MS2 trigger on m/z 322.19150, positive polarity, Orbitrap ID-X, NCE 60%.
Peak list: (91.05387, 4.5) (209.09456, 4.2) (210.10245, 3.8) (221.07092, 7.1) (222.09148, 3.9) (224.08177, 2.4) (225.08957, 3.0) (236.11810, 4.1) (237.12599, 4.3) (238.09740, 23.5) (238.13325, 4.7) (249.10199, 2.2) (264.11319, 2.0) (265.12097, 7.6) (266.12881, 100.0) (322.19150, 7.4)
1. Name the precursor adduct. [M+H]+
2. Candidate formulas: C20H23N3O (+0.3 ppm), C12H25ClFN7 (-0.5 ppm), C12H24F5N3O (+0.8 ppm), C15H23F4N3 (+4.4 ppm); 8 CHNOPSFCl formulas within 5 ppm
3. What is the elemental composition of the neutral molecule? C20H23N3O
4. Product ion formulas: 266.12881 C16H16N3O+, 265.12097 C16H15N3O+, 238.09740 C14H12N3O+
5. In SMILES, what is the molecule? CCCCOc1ccc(-c2c(C#N)c(N)nc3c2CCCC3)cc1
